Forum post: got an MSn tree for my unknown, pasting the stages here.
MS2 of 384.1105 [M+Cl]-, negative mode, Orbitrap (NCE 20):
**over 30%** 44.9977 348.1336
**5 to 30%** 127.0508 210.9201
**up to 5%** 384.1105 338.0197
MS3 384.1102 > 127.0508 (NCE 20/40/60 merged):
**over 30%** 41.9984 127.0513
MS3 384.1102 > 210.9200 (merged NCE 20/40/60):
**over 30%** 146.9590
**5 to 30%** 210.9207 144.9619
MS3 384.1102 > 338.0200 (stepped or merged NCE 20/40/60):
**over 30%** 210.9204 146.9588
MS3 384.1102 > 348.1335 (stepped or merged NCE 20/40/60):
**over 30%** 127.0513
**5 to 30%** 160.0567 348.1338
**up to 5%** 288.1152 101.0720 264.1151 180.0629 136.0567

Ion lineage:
C15H19ClF4N3O2- -(C10H12ClF4N)-> C5H7N2O2-
C15H19ClF4N3O2- -(ClH)-> C15H18F4N3O2-
What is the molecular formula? C15H19F4N3O2. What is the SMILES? CCNC(=O)CNC(=O)C(NCC(F)(F)F)c1ccc(F)cc1C.
